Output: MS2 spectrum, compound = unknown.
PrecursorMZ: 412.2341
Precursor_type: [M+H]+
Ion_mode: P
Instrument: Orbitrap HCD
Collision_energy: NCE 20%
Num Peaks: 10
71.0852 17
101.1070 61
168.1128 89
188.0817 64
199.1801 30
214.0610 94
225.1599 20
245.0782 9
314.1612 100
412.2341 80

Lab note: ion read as [M+H]+, so M = 412.2341 - 1.0073 = 411.2268 Da.
5 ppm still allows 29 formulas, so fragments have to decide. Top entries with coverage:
C22H29N5O3 -0.5 ppm, 100%
C14H31ClFN9O2 -1.2 ppm, 98%
C19H30FN5O4 -3.3 ppm, 98%
Rather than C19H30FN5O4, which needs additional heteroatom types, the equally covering C22H29N5O3 is selected (-0.5 ppm, RDBE 11).
MS2 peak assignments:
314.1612 C16H20N5O2+, loss of C6H10O
225.1599 C12H21N2O2+, loss of C10H9N3O
214.0610 C11H8N3O2+, loss of C11H22N2O
199.1801 C11H23N2O+, loss of C11H7N3O2
188.0817 C10H10N3O+, loss of C12H20N2O2
101.1070 C5H13N2+, loss of C17H17N3O3
71.0852 C5H11+, loss of C17H19N5O3
Fragments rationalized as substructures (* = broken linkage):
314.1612 *N1CCC(NC(=O)Nc2ccc(Oc3cccnc3)nc2)CC1
225.1599 *C(=O)NC1CCN(C(=O)C(CC)CC)CC1
214.0610 *C(=O)Nc1ccc(Oc2cccnc2)nc1
199.1801 *NC1CCN(C(=O)C(CC)CC)CC1
Hence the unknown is CCC(CC)C(=O)N1CCC(NC(=O)Nc2ccc(Oc3cccnc3)nc2)CC1, corresponding to C22H29N5O3.
